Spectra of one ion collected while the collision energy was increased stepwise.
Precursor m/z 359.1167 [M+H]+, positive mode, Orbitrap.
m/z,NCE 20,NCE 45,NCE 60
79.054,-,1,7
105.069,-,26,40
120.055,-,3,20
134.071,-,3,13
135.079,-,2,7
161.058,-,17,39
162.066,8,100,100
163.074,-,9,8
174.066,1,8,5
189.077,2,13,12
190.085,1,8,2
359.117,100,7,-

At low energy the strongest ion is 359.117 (C17H19N4O3S+), but at high energy 162.066 (C8H8N3O+) outgrows it.
Assign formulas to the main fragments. 189.077 C9H9N4O+, 162.066 C8H8N3O+, 161.058 C8H7N3O+, 134.071 C7H8N3+, 120.055 C6H6N3+, 105.069 C8H9+
Write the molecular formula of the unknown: C17H18N4O3S
Structure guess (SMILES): c1(S(=O)(=O)N2CCc3nc4cc[nH]n4c(=O)c3C2)ccccc1CC
